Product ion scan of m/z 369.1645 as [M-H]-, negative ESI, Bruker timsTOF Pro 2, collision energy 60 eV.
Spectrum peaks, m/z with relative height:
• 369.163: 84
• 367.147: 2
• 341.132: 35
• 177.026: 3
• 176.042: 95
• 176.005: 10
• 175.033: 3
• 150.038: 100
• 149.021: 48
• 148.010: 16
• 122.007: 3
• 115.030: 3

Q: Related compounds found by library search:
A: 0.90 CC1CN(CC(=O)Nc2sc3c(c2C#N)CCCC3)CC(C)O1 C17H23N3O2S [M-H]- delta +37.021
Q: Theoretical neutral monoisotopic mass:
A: 370.1715
Q: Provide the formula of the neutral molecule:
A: C21H26N2O2S
Q: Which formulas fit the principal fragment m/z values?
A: 341.132 C19H21N2O2S-, 176.042 C9H8N2S-, 176.005 C8H4N2OS-, 150.038 C8H8NS-, 148.010 C7H4N2S-
Q: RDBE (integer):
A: 10
Q: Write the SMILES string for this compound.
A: N#Cc1c(NC(=O)CC23CC4CC(CC(O)(C4)C2)C3)sc2c1CCCC2
